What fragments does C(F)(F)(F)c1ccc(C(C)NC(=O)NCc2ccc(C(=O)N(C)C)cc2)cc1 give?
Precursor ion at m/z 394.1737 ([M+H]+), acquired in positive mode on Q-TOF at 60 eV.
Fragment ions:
m/z: 72.045, 89.039, 90.046, 91.054, 103.054, 105.034, 105.070, 118.042, 127.036, 131.050, 132.046, 133.045, 134.097, 151.080, 153.052, 155.055, 160.040, 162.092, 170.078, 173.058
rel_int: 9, 18, 18, 19, 8, 8, 24, 32, 9, 11, 10, 85, 100, 8, 47, 20, 34, 10, 29, 14
label: C3H6NO+, C7H5+, -, C7H7+, C8H7+, C7H5O+, C8H9+, -, C7H5F2+, C9H7O+, -, -, -, -, -, -, C9H6NO2+, C10H12NO+, C9H10F2N+, C9H8F3+
CCS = 185.3
